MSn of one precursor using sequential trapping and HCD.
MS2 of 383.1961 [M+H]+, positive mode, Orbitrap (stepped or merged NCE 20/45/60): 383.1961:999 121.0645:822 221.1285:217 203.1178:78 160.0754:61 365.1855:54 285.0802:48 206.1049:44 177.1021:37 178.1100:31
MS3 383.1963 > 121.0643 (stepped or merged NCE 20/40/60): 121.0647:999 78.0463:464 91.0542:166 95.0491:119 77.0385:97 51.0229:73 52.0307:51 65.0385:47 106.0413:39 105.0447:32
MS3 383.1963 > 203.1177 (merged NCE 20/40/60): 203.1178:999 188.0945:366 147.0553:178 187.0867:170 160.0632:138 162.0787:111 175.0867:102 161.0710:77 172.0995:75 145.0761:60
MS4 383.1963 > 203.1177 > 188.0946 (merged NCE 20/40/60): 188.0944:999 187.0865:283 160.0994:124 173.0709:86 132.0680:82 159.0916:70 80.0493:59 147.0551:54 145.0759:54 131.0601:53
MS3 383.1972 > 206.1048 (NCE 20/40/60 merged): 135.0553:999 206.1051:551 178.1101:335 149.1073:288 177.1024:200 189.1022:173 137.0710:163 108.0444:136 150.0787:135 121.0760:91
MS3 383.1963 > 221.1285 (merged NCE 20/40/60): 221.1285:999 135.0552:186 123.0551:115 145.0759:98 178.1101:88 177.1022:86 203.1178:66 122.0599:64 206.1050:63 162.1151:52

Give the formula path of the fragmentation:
C22H27N2O4+ -(C14H18N2O3)-> C8H9O+
C22H27N2O4+ -(C10H12O3)-> C12H15N2O+ -(CH3)-> C11H12N2O+
C22H27N2O4+ -(C11H13O2)-> C11H14N2O2+
C22H27N2O4+ -(C10H10O2)-> C12H17N2O2+
FORMULA: C22H26N2O4
SMILES: COc1ccc(CCC(=O)Nc2ccc(OC)c(N3CCCCC3=O)c2)cc1
